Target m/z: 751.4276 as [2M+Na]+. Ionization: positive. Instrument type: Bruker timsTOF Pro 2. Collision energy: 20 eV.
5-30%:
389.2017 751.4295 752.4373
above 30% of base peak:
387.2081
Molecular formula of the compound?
C20H32N2O2S
